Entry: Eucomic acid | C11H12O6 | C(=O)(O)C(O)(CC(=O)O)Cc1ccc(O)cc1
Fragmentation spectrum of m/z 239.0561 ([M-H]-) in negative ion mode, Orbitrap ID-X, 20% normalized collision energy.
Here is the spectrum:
107.050:69 = C7H7O-; 133.066:24 = C9H9O-; 149.061:251 = C9H9O2-; 177.056:296 = C10H9O3-; 179.035:606 = C9H7O4-; 195.067:62 = C10H11O4-; 221.046:35 = C11H9O5-; 239.057:1000 = C11H11O6-
